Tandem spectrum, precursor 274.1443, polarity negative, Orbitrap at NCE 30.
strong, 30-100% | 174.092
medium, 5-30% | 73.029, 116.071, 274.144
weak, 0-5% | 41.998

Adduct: [M-H]-
Formula: C16H21NO3
Fragments: 174.092 C11H12NO-; 116.071 C5H10NO2-; 73.029 C3H5O2-; 41.998 CNO-
Smiles: CC(NC(=O)C1CCc2ccccc2C1)C(C)C(=O)O
